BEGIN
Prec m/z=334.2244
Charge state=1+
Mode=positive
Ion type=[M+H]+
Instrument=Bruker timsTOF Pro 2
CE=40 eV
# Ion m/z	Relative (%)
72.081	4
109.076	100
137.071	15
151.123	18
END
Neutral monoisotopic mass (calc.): 333.2165
Empirical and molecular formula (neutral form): C17H27N5O2
Structure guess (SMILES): Cc1noc(C(NC(=O)Cc2c(C)nn(C(C)C)c2C)C(C)C)n1
